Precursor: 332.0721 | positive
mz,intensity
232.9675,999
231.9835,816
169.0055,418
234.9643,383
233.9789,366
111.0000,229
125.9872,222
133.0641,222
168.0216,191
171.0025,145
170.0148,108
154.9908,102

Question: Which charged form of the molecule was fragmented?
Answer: [M+H]+
Question: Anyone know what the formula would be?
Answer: C14H18ClNO4S
Question: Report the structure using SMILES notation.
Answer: COC(=O)c1ccc(Cl)cc1S(=O)(=O)N(C)C1CCCC1
Question: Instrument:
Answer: Bruker timsTOF Pro 2
Question: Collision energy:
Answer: 20/40/60 eV combined
Question: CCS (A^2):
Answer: 167.1
